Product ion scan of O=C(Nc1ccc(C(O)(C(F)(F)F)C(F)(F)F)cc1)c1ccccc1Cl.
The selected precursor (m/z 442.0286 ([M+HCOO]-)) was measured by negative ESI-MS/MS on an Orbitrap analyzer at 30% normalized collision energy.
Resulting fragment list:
ABUNDANT (>30%):
396.021
LESS ABUNDANT (5-30%):
112.985 284.014
